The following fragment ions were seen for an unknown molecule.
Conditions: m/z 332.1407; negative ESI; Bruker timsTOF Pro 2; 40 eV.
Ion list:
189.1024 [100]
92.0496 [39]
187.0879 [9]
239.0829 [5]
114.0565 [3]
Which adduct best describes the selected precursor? [M-H]-
What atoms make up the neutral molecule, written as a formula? C20H19N3O2
Which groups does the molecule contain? amide, benzene ring, indole, pyrrolidine
What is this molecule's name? 1-(1H-indole-6-carbonyl)-N-phenylpyrrolidine-2-carboxamide
Translate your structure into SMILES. c1cccc(NC(=O)C2CCCN2C(=O)c2ccc3cc[nH]c3c2)c1
